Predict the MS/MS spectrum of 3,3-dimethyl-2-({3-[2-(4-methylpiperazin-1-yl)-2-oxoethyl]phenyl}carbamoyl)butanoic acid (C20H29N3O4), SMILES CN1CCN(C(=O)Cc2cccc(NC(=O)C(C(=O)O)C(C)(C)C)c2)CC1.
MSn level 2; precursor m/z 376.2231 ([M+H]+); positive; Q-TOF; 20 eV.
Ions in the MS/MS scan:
[376.2239:742]
[332.2338:1000]
[314.2228:78]
[289.1917:42]
[234.1606:404]
[101.1079:67]
